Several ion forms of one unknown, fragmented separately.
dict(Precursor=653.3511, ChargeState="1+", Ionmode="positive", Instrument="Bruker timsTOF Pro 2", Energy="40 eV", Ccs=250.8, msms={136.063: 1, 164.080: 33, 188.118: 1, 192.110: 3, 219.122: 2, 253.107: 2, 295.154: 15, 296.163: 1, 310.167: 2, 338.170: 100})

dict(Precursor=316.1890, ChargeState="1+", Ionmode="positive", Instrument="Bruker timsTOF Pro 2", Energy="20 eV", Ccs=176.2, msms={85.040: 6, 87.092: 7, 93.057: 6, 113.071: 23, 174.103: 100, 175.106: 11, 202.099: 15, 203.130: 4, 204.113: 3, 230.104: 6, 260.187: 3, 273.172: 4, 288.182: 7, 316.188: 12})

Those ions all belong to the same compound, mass 315.1809 from 653.3511 as [2M+Na]+; 315.1817 from 316.1890 as [M+H]+.
Predicted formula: C15H21N7O. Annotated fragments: from the [M+H]+ precursor, 230.104 C11H12N5O+; 113.071 C5H9N2O+; 93.057 C6H7N+; 87.092 C4H11N2+; 85.040 C3H5N2O+. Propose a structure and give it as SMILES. CCC(Nc1nnnn1-c1ccccc1)C(=O)N1CCC(N)C1. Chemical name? 1-[(3S)-3-aminopyrrolidin-1-yl]-2-[(1-phenyl-1H-1,2,3,4-tetrazol-5-yl)amino]butan-1-one.
